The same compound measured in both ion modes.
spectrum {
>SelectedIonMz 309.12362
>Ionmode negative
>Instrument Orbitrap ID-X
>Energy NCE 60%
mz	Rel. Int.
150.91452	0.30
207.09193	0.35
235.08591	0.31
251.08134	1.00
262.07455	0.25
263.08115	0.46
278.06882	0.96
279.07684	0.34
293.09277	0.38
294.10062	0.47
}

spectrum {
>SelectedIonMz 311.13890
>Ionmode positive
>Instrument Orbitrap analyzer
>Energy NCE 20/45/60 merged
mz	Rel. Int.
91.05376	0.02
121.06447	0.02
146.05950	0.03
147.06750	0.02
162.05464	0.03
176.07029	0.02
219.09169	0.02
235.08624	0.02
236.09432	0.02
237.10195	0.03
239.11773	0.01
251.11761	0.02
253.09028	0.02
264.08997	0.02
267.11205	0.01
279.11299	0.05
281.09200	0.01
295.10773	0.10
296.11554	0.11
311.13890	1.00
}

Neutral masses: 310.1309 from 309.12362 as [M-H]-, 310.1316 from 311.13890 as [M+H]+.
{"formula": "C18H18N2O3", "fragments": "from the [M+H]+ precursor, 296.11554 C17H16N2O3+, 295.10773 C17H15N2O3+, 279.11299 C17H15N2O2+, 237.10195 C15H13N2O+", "name": "5-methoxy-2-[4-(2-methoxyphenyl)-5-methyl-1H-pyrazol-3-yl]phenol", "smiles": "COc1ccc(-c2n[nH]c(C)c2-c2ccccc2OC)c(O)c1"}
